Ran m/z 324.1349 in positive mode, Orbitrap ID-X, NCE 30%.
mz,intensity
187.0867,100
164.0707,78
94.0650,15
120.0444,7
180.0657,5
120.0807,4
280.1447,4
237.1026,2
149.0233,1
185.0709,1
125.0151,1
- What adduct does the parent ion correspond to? [M+H]+
- Mass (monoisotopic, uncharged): 323.1270
- What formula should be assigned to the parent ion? C18H18N3O3+
- Annotated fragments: 187.0867 C11H11N2O+; 164.0707 C9H10NO2+; 94.0650 C6H8N+
- Write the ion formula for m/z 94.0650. C6H8N+
- Precursor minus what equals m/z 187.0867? C7H7NO2
- Give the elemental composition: C18H17N3O3
- What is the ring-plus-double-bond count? 12
- Which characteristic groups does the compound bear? ester; benzene ring; pyridine; pyrimidine
- Resolved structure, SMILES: Cc1ccc(C(=O)OCCn2c(C)nc3ccccc3c2=O)cn1
